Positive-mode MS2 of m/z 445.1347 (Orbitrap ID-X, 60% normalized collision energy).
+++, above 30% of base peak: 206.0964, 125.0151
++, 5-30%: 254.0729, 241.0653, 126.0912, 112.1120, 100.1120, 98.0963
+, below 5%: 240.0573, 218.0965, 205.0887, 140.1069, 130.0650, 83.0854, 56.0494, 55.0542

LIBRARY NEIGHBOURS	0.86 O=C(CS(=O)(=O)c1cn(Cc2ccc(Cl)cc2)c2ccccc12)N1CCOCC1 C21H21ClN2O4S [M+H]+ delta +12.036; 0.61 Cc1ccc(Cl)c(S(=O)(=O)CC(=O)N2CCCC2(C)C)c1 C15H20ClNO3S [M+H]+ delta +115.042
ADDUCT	[M+H]+
NEUTRAL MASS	444.1274
FORMULA	C23H25ClN2O3S
SMILES	CC1CCN(C(=O)CS(=O)(=O)c2cn(Cc3ccccc3Cl)c3ccccc23)CC1
